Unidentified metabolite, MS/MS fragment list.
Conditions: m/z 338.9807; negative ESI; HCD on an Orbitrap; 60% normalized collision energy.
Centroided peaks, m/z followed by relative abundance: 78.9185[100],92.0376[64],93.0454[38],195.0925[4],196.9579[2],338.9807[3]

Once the [M-H]- adduct is accounted for, M = 338.9807 + 1.0073 = 339.9880 Da.
Elemental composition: C13H13BrN2O2S, -0.4 ppm, RDBE 8.
Consistent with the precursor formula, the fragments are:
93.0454 C5H5N2-, loss of C8H7BrO2S
92.0376 C5H4N2-, loss of C8H8BrO2S
78.9185 Br-, loss of C13H12N2O2S; bromide
Each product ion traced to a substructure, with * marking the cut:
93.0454 *Nc1ccncc1
92.0376 *Nc1ccncc1
Our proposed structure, Cc1cc(Br)c(S(=O)(=O)Nc2ccncc2)cc1C, matches the formula C13H13BrN2O2S.
